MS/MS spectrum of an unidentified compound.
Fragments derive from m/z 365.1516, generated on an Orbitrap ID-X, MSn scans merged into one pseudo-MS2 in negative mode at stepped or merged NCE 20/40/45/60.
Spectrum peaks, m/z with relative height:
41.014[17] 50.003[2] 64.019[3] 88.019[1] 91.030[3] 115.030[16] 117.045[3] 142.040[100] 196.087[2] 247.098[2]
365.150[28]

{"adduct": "[M-H]-", "formula": "C22H18N6", "smiles": "Cc1cc(C=CC#N)cc(C)c1Nc1ccnc(Nc2ccc(C#N)cc2)n1", "name": "Rilpivirine"}
